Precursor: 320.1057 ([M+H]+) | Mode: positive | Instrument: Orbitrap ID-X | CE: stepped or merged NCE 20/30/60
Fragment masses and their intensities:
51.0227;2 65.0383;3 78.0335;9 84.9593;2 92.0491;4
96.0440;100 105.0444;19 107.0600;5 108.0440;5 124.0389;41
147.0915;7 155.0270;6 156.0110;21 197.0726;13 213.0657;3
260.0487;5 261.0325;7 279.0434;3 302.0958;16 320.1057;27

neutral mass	319.0991
neutral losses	H2O (water) to 302.0958
formula	C15H17N3O3S
rdbe	9
smiles	CC(C)NS(=O)(=O)c1ccc(NC(=O)c2ccccn2)cc1
